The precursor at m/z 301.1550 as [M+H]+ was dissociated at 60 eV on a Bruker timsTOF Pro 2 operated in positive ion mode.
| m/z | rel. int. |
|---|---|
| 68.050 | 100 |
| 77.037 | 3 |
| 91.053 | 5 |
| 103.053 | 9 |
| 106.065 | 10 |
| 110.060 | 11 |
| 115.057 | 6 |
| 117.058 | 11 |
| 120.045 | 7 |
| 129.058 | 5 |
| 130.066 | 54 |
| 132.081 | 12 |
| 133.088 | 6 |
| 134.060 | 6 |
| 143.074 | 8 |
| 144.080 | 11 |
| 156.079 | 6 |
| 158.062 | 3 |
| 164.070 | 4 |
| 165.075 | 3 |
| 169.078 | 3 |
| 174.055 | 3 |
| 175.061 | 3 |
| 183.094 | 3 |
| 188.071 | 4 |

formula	C17H20N2O3
smiles	COC(=O)c1cccc2c1CCCN2Cc1c(C)noc1C
